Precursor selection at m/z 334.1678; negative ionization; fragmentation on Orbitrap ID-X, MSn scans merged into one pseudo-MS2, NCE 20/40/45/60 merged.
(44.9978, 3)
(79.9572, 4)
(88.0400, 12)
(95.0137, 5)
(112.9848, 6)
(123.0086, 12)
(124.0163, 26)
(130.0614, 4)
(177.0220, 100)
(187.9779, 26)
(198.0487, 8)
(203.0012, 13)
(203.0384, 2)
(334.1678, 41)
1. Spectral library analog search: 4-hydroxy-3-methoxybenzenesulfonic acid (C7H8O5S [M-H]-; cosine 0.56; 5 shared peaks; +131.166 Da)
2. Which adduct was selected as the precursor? [M-H]-
3. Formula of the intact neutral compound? C18H26ClN3O
4. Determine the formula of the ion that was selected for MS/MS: C18H25ClN3O-
5. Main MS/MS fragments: 177.0220 C9H6ClN2-
6. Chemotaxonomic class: Organoheterocyclic compounds > Quinolines and derivatives > Aminoquinolines and derivatives
7. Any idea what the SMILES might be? CCN(CCO)CCCC(C)Nc1ccnc2cc(Cl)ccc12
8. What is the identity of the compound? Hydroxychloroquine
